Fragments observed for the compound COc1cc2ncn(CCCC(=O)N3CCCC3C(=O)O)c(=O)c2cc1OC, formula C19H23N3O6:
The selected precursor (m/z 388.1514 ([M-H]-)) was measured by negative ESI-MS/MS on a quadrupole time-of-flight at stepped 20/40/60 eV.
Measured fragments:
ABUNDANT (above 30% of base peak): 114.056 [C5H8NO2-],388.153 [C19H22N3O6-]. LESS ABUNDANT (5-30%): 147.020,175.015,190.038 [C9H6N2O3-],205.062 [C10H9N2O3-]. LOW ABUNDANCE (below 5%): 189.030 [C9H5N2O3-].
